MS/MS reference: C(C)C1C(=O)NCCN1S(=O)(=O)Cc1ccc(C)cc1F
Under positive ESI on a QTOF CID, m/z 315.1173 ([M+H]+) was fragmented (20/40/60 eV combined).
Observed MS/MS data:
**short (0-5%)** 287.122 [C13H20FN2O2S+]; 175.054; 147.060; 97.046 [C6H6F+]
**medium (5-30%)** 103.055; 77.039 [C6H5+]; 223.161
**tall (30-100%)** 123.061 [C8H8F+]
CCS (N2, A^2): 166.8
